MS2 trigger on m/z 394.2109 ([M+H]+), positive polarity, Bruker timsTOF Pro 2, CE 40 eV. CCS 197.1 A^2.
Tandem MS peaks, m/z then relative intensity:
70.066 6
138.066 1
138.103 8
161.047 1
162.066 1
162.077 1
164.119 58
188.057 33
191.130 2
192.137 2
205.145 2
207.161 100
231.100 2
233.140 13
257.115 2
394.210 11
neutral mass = 393.2026
formula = C19H23N9O
rdbe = 13
groups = urea, pyrazole, pyrimidine
smiles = CC1c2nnc(C3CCCC3)n2CCN1C(=O)Nc1cnn(-c2ncccn2)c1
